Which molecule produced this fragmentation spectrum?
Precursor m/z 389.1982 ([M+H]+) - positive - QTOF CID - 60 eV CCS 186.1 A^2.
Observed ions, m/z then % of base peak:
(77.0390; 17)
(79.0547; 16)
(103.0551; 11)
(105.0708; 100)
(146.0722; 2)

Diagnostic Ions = 77.0390 = phenyl
Formula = C23H24N4O2
Groups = amide, benzene ring, imidazole
Smiles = Cc1ccccc1Cn1c(NC(=O)CCc2c(C)noc2C)nc2ccccc21
Name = 3-(3,5-dimethyl-1,2-oxazol-4-yl)-N-{1-[(2-methylphenyl)methyl]-1H-1,3-benzodiazol-2-yl}propanamide
